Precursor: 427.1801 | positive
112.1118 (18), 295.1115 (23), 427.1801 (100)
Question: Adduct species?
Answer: [M+H]+
Question: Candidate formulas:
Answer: C22H26N4O3S (+0.6 ppm), C21H28ClFN2O4 (+1.5 ppm), C15H23FN10O2S (+4.2 ppm), C19H25ClF2N6O (-4.3 ppm), C13H31N8O2PS2 (-4.9 ppm); 87 CHNOPSFCl formulas within 5 ppm
Question: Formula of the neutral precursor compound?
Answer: C22H26N4O3S
Question: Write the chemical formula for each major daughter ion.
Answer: 112.1118 C7H14N+
Question: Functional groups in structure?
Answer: tertiary amine; sulfonamide; benzene ring; pyrrolidine
Question: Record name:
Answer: N-[(1-ETHYLPYRROLIDIN-2-YL)METHYL]-2-[3-(4-METHYLPHENYL)-1,2,4-OXADIAZOL-5-YL]BENZENE-1-SULFONAMIDE
Question: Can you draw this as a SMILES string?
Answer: CCN1CCCC1CNS(=O)(=O)c1ccccc1-c1nc(-c2ccc(C)cc2)no1
Question: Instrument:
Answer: Orbitrap ID-X
Question: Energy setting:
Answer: NCE 20
